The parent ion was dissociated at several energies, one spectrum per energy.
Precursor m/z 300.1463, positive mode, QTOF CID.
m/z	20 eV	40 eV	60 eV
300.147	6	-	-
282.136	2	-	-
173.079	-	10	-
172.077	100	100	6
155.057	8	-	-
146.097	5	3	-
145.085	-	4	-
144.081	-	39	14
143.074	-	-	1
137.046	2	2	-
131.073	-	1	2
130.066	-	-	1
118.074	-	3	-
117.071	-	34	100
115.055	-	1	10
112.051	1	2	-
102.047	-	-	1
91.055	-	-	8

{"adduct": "[M+H]+", "fragments": "172.077 C11H10NO+; 144.081 C10H10N+", "formula": "C15H17N5O2", "smiles": "Cc1ccc2[nH]c(C(=O)NCc3nnc(CO)[nH]3)cc2c1C", "name": "N-{[5-(hydroxymethyl)-4H-1,2,4-triazol-3-yl]methyl}-4,5-dimethyl-1H-indole-2-carboxamide"}
